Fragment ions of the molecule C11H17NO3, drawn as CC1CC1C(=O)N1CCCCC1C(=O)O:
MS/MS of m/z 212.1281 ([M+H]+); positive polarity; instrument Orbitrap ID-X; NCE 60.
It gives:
53.0384	4	C4H5+
55.0177	6	C3H3O+
55.0540	75	C4H7+
56.0493	6	C3H6N+
83.0489	30	C5H7O+
84.0805	100	C5H10N+
130.0860	5	C6H12NO2+
